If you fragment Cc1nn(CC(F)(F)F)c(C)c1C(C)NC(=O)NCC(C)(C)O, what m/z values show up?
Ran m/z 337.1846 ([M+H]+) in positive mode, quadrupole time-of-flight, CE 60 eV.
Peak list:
[109.076,62] / [122.084,25] / [124.037,38] / [135.092,38] / [159.073,56] / [179.080,62] / [185.089,20] / [205.095,100]
